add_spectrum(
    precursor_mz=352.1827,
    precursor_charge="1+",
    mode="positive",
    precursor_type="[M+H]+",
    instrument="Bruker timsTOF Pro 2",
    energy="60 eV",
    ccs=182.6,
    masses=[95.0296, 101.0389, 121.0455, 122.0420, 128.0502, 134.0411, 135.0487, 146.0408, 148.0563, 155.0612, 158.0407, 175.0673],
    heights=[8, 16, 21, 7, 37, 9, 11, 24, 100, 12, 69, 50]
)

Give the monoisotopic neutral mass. 351.1747
What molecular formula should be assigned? C21H22FN3O
Going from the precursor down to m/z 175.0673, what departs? C11H15NO
Molecular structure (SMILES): Fc1ccccc1-c1n[nH]cc1CNCC1CCOC1c1ccccc1
What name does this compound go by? {[3-(2-fluorophenyl)-1H-pyrazol-4-yl]methyl}({[(2R,3S)-2-phenyloxolan-3-yl]methyl})amine
